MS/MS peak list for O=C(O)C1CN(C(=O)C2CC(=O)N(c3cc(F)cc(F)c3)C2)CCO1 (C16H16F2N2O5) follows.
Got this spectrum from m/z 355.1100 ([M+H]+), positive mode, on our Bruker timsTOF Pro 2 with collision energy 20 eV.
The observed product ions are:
mz_values: [355.110, 214.072, 142.047, 186.077, 309.105, 132.066, 196.058, 168.066]
intensity_values: [100, 91, 53, 33, 12, 5, 3, 3]
assignment: ["C16H17F2N2O5+", "C9H12NO5+", "C7H6F2N+", null, "C15H15F2N2O3+", "C5H10NO3+", "C10H8F2NO+", "C8H10NO3+"]
Collision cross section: 178.4
